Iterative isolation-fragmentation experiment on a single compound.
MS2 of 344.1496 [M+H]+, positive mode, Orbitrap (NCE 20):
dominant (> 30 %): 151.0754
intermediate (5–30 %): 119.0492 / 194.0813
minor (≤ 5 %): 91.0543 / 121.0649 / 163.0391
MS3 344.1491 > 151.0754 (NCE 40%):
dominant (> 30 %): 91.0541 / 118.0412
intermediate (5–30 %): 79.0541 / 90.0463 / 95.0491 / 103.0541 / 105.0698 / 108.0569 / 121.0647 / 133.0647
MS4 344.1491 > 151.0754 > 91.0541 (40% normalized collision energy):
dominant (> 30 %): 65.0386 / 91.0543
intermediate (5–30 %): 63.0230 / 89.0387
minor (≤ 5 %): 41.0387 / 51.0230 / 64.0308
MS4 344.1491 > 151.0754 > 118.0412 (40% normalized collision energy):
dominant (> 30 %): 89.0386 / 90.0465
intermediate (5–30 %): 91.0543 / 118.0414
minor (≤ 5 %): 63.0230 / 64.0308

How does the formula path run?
C19H22NO5+ -(C10H11NO3)-> C9H11O2+ -(C2H4O2)-> C7H7+
C19H22NO5+ -(C10H11NO3)-> C9H11O2+ -(CH5O)-> C8H6O+
1. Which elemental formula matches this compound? C19H21NO5
2. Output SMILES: COc1ccc(C(CO)N(C)C(=O)c2cc(C(=O)O)ccc2C)cc1
